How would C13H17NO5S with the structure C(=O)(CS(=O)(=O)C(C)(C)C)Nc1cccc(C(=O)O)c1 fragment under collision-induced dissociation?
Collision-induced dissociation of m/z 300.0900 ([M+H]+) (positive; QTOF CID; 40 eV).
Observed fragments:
Strong (30-100%)	94.066 [C6H8N+], 134.061 [C8H8NO+], 162.056 [C9H8NO2+]
Medium (5-30%)	77.039 [C6H5+], 92.050 [C6H6N+], 93.033 [C6H5O+], 120.046 [C7H6NO+], 138.055 [C7H8NO2+]
